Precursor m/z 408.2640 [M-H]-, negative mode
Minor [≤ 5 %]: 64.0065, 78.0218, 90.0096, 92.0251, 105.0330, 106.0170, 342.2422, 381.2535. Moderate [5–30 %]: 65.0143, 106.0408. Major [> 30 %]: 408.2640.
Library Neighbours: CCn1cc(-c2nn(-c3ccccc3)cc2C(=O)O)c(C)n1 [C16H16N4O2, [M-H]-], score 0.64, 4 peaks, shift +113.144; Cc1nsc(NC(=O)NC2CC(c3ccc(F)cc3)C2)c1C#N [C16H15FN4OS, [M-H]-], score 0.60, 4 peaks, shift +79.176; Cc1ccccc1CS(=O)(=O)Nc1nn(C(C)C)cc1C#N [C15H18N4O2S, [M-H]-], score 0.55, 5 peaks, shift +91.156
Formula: C25H35N3O2
Precursor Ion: C25H34N3O2-
Name: Zuranolone
Smiles: CC1(O)CCC2C(CCC3C2CCC2(C)C(C(=O)Cn4cc(C#N)cn4)CCC32)C1
Instrument: Orbitrap ID-X, MSn scans merged into one pseudo-MS2
Collision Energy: merged NCE 20/40/60
